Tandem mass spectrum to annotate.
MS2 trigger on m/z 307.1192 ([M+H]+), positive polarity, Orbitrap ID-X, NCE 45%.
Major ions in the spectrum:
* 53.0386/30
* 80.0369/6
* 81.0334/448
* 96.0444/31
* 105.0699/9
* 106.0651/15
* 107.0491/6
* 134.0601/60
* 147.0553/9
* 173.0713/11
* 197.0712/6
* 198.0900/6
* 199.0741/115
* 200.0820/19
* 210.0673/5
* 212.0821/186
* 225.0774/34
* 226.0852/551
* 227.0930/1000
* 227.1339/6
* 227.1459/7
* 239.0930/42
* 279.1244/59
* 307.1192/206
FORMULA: C17H14N4O2
SMILES: c1ccc(CNc2ccc3ncc(-c4ccc(O)cc4)n3n2)o1
NAME: IRAK inhibitor 2
